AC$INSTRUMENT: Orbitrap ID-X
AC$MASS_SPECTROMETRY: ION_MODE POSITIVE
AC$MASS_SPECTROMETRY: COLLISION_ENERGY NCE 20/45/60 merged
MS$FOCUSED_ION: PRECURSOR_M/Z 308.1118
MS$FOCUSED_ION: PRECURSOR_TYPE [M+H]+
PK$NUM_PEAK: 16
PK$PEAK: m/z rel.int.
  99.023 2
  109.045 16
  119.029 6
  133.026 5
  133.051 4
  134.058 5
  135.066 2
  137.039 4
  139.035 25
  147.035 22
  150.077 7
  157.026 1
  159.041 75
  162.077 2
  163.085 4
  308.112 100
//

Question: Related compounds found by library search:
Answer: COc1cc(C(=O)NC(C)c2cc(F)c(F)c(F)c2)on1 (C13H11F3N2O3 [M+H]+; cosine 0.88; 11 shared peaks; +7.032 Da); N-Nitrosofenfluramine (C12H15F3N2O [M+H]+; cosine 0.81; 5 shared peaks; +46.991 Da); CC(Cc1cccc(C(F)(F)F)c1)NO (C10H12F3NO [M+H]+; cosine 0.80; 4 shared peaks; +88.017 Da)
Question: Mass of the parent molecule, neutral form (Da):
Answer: 307.1045
Question: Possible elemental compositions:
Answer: C14H12F3N5 (+0.1 ppm), C16H18FNO2S (+1.0 ppm), C11H21F4NS2 (-2.1 ppm); 16 CHNOPSFCl formulas within 5 ppm
Question: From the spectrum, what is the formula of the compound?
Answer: C14H12F3N5
Question: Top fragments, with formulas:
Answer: 159.041 C8H6F3+, 139.035 C8H5F2+, 109.045 C7H6F+
Question: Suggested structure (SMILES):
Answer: Cn1ncc2c(NCCc3ccc(F)c(F)c3F)ncnc21
